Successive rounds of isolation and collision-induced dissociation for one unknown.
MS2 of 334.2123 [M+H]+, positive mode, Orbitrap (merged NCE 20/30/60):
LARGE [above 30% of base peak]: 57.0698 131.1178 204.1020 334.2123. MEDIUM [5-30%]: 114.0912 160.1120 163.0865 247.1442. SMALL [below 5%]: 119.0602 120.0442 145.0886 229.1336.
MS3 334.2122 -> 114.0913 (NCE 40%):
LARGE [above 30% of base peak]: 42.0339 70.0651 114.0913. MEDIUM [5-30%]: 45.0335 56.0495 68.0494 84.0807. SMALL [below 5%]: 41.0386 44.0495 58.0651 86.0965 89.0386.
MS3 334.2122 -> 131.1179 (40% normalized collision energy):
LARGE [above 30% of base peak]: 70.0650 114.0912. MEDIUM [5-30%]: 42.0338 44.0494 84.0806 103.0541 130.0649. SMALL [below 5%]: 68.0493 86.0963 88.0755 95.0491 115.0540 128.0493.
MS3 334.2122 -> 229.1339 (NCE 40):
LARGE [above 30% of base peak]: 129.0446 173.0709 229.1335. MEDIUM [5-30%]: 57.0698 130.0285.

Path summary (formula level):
C18H28N3O3+ -(C12H16N2O2)-> C6H12NO+
C18H28N3O3+ -(C12H13NO2)-> C6H15N2O+
C18H28N3O3+ -(C4H11NO2)-> C14H17N2O+
1. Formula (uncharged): C18H27N3O3
2. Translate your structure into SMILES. CC(C)(C)C(=O)Nc1ccccc1C(=O)NCCN1CCOCC1
3. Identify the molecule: 2-[(2,2-dimethylpropanoyl)amino]-N-[2-(4-morpholinyl)ethyl]benzamide
